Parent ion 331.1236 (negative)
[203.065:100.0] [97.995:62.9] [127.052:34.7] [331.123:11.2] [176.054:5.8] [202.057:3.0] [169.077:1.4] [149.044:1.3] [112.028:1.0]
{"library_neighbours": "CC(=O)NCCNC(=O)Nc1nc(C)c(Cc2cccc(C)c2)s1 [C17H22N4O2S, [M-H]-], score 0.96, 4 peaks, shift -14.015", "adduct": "[M-H]-", "neutral_mass": "332.1307", "formula": "C16H20N4O2S", "fragments": "203.065 C11H11N2S-; 127.052 C5H7N2O2-; 97.995 C3H2N2S-", "groups": "amide; tertiary amine; benzene ring; thiazole", "smiles": "Cc1cccc(Cc2cnc(NC(=O)CN(C)CC(N)=O)s2)c1", "instrument": "Bruker timsTOF Pro 2", "collision_energy": "stepped 20/40/60 eV", "ccs": "188.5"}
